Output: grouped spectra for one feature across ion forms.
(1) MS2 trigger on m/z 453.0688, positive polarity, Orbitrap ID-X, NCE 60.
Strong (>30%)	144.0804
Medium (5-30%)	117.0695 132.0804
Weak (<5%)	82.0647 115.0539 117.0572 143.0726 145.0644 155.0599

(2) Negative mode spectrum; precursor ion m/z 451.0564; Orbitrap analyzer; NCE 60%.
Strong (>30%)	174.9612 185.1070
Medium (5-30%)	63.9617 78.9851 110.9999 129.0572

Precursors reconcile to 452.0615 from 453.0688 as [M+H]+, 452.0637 from 451.0564 as [M-H]-.
Formula: C20H21ClN2O4S2
Fragments: from the [M+H]+ precursor, 144.0804 C10H10N+, 143.0726 C10H9N+, 132.0804 C9H10N+
Smiles: O=S1(=O)CC(NCCc2c[nH]c3ccccc23)C(S(=O)(=O)c2ccc(Cl)cc2)C1
